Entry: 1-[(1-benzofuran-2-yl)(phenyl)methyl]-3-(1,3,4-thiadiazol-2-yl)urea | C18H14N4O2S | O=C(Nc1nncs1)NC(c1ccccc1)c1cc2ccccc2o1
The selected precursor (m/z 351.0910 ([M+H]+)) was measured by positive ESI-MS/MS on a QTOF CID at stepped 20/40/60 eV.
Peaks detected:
     peak_mz        Abund        label
     207.081         1.00     C15H11O+
     102.013         0.51     C2H4N3S+
     178.078         0.36      C14H10+
     351.092         0.10 C18H15N4O2S+
     106.066         0.04       C7H8N+
     177.070         0.03       C14H9+
